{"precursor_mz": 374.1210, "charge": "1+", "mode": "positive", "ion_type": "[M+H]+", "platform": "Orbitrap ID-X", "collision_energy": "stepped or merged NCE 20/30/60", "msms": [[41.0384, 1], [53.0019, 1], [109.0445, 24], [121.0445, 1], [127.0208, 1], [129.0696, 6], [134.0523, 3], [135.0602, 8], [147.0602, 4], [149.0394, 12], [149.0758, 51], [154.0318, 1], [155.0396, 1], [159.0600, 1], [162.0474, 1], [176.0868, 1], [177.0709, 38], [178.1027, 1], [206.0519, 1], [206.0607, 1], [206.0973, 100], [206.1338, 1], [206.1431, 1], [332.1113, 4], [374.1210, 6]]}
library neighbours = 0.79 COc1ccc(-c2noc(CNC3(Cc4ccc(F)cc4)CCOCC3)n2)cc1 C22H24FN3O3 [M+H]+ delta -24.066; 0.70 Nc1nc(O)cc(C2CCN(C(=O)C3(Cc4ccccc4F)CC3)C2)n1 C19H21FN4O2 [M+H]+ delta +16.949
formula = C20H20FNO3S
fragments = 206.0973 C12H13FNO+, 177.0709 C11H10FO+, 149.0758 C10H10F+
diagnostic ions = 109.0445 = fluorobenzyl
groups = ester; ketone; tertiary amine; benzene ring; thiophene; aryl fluoride
smiles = CC(=O)Oc1cc2c(s1)CCN(C(C(=O)C1CC1)c1ccccc1F)C2
name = Prasugrel
